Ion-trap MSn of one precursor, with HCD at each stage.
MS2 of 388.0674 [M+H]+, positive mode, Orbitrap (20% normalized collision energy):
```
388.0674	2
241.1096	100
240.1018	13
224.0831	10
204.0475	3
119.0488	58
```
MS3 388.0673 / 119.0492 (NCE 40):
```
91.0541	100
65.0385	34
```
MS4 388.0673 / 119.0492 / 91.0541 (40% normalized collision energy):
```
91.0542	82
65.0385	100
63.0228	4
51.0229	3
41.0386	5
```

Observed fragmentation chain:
C19H18NO4S2+, minus C11H11NO3S2 gives C8H7O+, minus CO gives C7H7+
formula	C19H17NO4S2
smiles	c1cc(OC)ccc1N(C(=O)c1ccccc1C)S(=O)(=O)c1cccs1
